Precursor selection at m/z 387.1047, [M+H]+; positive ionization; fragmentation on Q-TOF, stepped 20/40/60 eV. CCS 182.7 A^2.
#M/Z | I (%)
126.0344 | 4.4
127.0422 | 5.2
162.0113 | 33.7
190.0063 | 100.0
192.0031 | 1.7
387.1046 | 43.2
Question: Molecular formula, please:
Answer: C19H19ClN4OS
Question: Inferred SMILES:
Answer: Cc1nc(N2CCN(C(=O)c3ccc(Cl)c4cccnc34)CC2)sc1C
Question: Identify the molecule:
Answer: 5-chloro-8-[4-(4,5-dimethyl-1,3-thiazol-2-yl)piperazine-1-carbonyl]quinoline
